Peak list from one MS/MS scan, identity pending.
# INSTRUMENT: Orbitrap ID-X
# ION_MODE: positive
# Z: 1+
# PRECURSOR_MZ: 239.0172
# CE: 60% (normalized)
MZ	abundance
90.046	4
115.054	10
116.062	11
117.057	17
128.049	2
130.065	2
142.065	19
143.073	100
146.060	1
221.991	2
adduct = [M+H]+
diagnostic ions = 130.065 = indolylmethyl (quinolinium)
formula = C10H11BrN2
rdbe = 6
smiles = C(N)Cc1c[nH]c2cc(Br)ccc12
name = 2-(6-bromo-1H-indol-3-yl)ethanamine
